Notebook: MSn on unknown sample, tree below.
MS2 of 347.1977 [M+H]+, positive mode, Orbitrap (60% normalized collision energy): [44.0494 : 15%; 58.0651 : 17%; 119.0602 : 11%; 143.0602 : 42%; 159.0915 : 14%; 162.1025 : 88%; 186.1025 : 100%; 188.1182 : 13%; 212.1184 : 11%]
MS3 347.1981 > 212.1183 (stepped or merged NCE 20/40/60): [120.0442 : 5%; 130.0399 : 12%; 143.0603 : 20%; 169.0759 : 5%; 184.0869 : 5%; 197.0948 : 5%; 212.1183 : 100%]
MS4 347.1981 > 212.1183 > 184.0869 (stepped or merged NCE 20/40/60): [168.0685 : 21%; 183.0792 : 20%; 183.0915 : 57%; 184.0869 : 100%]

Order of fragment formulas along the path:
C20H23N6+ -(C7H9N3)-> C13H14N3+ -(C2H4)-> C11H10N3+
Question: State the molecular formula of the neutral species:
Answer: C20H22N6
Question: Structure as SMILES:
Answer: c1(N2CCN(c3ccc(C4CC4)nn3)CC2)nc2ccccc2nc1C
